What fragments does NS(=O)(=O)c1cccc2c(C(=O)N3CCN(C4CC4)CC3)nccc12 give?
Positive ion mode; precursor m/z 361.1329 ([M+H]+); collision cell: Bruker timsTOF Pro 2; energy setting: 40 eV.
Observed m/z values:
126.116 13 C7H14N2+
161.018 16 C8H5N2S+
162.003 14 C8H4NOS+
207.023 100
234.034 43 C10H8N3O2S+
274.065 23 C13H12N3O2S+
278.060 60 C12H12N3O3S+
304.076 21 C14H14N3O3S+
